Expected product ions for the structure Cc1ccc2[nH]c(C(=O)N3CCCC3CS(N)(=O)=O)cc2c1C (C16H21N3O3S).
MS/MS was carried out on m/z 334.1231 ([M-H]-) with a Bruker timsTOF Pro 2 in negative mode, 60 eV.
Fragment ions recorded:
144.082/100(C10H10N-) 79.982/96(H2NO2S-)
78.974/41(HNO2S-) 63.963/38(O2S-)
61.972/33(NOS-) 143.074/9(C10H9N-)
129.058/6(C9H7N-) 142.066/5(C10H8N-)
CCS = 179.8
